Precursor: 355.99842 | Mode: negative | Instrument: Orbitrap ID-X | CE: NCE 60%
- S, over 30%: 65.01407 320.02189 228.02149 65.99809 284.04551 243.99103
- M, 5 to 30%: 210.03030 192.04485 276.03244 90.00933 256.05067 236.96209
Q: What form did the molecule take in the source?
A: [M-H]-
Q: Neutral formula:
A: C17H9Cl2N3O2
Q: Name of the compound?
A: Ciliobrevin A
Q: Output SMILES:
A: c12ccccc1nc(C(C#N)=C(O)c1ccc(Cl)cc1Cl)[nH]c2=O
